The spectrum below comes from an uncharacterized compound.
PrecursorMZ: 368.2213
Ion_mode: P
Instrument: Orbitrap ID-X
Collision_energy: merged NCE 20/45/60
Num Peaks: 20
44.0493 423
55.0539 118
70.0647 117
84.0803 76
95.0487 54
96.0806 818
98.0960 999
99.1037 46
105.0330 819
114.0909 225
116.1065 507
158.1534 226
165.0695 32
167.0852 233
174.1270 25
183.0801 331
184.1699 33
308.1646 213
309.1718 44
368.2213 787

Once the [M+H]+ adduct is accounted for, M = 368.2213 - 1.0073 = 367.2140 Da.
Candidates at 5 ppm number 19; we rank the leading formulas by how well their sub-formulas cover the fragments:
C23H29NO3 -2.0 ppm, 100%
C18H30ClN5O +0.4 ppm, 89%
C17H30N5O2P +0.8 ppm, 89%
C16H26FN7O2 +2.2 ppm, 89%
Formula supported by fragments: C23H29NO3, -2.0 ppm, RDBE 10.
Fragment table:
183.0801 C13H11O+, loss of C10H19NO2
116.1065 C6H14NO+, loss of C17H16O2
98.0960 C6H12N+, loss of C17H18O3
96.0806 C6H10N+, loss of C17H20O3
44.0493 C2H6N+, loss of C21H24O3
Substructures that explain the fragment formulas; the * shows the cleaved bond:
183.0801 *OC(*)(c1ccccc1)c1ccccc1
116.1065 *OC1CCN(C)CC1
98.0960 *C1CCN(C)CC1
96.0806 *C1CCN(C)CC1
Matched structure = Propiverine, C23H29NO3, c1cccc(C(OCCC)(C(=O)OC2CCN(C)CC2)c2ccccc2)c1
Assign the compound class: Benzenoids > Benzene and substituted derivatives > Diphenylmethanes
